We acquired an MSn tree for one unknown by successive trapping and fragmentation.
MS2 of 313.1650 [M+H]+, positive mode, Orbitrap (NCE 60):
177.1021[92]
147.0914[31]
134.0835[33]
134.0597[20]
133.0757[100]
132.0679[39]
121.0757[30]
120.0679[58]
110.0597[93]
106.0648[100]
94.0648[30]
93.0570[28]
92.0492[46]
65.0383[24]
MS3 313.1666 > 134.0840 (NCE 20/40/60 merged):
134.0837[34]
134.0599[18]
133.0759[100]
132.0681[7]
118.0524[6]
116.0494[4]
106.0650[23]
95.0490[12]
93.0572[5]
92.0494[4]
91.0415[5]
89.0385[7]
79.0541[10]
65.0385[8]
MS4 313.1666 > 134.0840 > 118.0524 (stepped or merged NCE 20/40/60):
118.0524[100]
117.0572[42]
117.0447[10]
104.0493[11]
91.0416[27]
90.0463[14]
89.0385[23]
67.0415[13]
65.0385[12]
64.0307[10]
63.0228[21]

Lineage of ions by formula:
C17H21N4O2+ -(C9H11N2O2)-> C8H10N2+ -(CH4)-> C7H6N2+
FORMULA	C17H20N4O2
SMILES	Cc1cccc(C(=O)NCc2cccc(N3CCOCC3)n2)n1
